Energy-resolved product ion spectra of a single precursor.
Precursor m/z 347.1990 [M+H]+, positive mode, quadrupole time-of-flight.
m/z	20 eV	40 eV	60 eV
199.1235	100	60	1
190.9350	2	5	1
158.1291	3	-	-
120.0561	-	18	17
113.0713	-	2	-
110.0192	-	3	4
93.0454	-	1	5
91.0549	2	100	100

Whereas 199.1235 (C13H15N2+) is the most intense fragment under gentle conditions, 91.0549 (C7H7+) prevails under harsh ones.
Fragmentation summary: 199.1235 C13H15N2+, 120.0561 C6H6N3+, 91.0549 C7H7+. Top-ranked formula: C20H22N6. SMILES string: Cc1nn(Cc2ccccc2)c(C)c1CNCc1nnc2ccccn12.
